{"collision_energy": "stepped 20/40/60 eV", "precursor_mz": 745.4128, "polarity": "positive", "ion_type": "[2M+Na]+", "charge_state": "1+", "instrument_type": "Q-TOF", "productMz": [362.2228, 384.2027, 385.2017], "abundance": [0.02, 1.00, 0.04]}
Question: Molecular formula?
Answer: C18H27N5O3
